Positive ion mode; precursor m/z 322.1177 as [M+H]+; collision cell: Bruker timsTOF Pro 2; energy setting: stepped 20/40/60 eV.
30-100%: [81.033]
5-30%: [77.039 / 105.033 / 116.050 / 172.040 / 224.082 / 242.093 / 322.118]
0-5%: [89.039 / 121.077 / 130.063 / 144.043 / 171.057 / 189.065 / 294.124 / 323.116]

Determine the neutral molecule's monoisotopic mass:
321.1113
Top-ranked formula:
C18H15N3O3
Main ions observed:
242.093 C13H12N3O2+; 224.082 C13H10N3O+; 172.040 C10H6NO2+; 171.057 C10H7N2O+; 116.050 C8H6N+; 105.033 C7H5O+; 81.033 C5H5O+; 77.039 C6H5+
Elucidated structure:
N#CCCN(Cc1ccco1)C(=O)c1cc(-c2ccccc2)on1
